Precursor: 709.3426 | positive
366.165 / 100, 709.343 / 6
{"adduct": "[2M+Na]+", "formula": "C16H21N7O2", "precursor_ion": "C32H42N14NaO4+", "fragments": "366.165 C16H21N7NaO2+", "instrument": "Bruker timsTOF Pro 2", "collision_energy": "20 eV", "ccs": "263.9"}
